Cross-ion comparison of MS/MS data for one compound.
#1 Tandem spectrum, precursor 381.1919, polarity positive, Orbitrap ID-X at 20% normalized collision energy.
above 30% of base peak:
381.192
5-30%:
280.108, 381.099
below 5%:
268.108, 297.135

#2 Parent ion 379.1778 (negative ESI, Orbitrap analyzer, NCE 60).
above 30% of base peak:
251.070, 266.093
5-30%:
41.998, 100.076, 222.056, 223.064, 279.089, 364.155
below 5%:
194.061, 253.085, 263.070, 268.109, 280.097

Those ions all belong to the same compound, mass 380.1846 from 381.1919 as [M+H]+, 380.1851 from 379.1778 as [M-H]-.
formula	C21H24N4O3
fragments	from the [M-H]- precursor, 364.155 C20H20N4O3-; 279.089 C15H11N4O2-; 266.093 C15H12N3O2-; 100.076 C5H10NO-; 41.998 CNO-
smiles	COc1ccc(-c2cc3nc4c(c(=O)n3[nH]2)CN(C(=O)CC(C)C)CC4)cc1
